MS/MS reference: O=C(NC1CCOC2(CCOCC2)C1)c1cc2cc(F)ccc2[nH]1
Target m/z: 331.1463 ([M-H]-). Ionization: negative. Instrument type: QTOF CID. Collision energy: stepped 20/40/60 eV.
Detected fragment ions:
114.0349 7
134.0401 84
231.0895 10
331.1469 100
Collision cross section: 204.3
